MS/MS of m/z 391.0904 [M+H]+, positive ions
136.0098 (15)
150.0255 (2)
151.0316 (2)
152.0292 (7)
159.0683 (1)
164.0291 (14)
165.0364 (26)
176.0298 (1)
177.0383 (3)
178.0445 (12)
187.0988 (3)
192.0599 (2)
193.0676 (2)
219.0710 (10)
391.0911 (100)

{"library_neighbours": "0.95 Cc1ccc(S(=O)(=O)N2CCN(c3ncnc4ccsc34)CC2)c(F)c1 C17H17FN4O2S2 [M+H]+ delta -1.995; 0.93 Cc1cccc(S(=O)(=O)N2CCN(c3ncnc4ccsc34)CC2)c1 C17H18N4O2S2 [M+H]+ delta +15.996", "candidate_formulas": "C17H18N4O3S2 (+2.8 ppm), C12H18F4N4O2S2 (+6.1 ppm), C12H13ClF6N6 (+9.4 ppm); 201 CHNOPSFCl formulas within 10 ppm", "formula": "C17H18N4O3S2", "precursor_ion": "C17H19N4O3S2+", "smiles": "COc1ccccc1S(=O)(=O)N1CCN(c2ncnc3ccsc23)CC1", "name": "1-(2-methoxybenzenesulfonyl)-4-{thieno[3,2-d]pyrimidin-4-yl}piperazine", "instrument": "Bruker timsTOF Pro 2", "collision_energy": "stepped 20/40/60 eV", "ccs": "185.1"}
